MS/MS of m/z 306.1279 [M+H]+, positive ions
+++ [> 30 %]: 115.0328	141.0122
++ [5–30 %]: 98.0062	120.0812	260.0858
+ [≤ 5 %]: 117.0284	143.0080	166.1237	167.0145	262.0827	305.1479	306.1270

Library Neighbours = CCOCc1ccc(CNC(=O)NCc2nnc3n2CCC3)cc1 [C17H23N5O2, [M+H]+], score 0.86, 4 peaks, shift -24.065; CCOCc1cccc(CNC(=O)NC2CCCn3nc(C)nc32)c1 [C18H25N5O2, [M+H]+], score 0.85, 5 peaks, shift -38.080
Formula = C15H19N3O2S
Precursor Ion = C15H20N3O2S+
Smiles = CCOC(CNC(=O)NCc1nccs1)c1ccccc1
Instrument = Bruker timsTOF Pro 2
Collision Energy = 20 eV
Ccs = 170.0
